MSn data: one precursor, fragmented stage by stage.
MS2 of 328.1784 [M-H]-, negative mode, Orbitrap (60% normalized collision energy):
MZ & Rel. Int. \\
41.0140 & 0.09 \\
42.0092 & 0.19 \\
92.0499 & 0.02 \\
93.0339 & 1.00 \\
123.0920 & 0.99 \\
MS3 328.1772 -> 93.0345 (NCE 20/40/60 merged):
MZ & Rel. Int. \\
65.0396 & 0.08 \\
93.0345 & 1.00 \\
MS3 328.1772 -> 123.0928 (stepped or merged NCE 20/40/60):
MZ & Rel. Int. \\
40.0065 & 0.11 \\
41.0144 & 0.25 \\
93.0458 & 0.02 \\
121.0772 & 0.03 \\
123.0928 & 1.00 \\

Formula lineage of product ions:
C17H22N5O2- -(C11H17N5O)-> C6H5O-
Formula: C17H23N5O2
Report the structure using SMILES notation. c1cccc(OC(C)C(=O)NCc2nnnn2C2CCCCC2)c1
